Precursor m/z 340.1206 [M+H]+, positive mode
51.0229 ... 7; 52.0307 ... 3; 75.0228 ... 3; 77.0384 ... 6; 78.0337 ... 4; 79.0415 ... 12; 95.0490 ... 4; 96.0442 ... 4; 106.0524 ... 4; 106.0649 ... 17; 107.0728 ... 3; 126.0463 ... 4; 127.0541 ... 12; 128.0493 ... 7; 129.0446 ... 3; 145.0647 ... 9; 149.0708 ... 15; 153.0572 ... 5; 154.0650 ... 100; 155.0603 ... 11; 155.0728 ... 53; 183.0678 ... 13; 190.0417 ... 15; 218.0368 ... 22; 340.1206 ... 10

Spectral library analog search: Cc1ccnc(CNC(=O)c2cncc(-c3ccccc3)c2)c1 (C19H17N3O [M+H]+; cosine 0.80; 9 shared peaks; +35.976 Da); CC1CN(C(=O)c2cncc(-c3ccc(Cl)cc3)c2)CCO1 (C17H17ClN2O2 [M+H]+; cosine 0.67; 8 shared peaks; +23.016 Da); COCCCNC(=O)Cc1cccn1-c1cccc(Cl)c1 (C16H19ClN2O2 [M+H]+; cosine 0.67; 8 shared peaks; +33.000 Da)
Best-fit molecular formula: C19H18ClN3O
Peak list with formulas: 218.0368 C12H9ClNO+; 190.0417 C11H9ClN+; 155.0728 C11H9N+; 154.0650 C11H8N+; 149.0708 C8H9N2O+; 127.0541 C10H7+; 106.0649 C7H8N+; 79.0415 C5H5N+
Any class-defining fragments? 77.0384 = phenyl
Annotation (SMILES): c1(-n2cccc2CC(=O)NC(C)c2cccnc2)cccc(Cl)c1
Instrument: Orbitrap ID-X, MSn scans merged into one pseudo-MS2
Which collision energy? merged NCE 20/30/40/60
